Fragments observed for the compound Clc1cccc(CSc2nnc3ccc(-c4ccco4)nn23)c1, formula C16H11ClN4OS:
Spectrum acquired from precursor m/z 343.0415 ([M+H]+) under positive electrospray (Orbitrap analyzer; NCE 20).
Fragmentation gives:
343.042	100
125.015	35
218.026	9
191.026	2
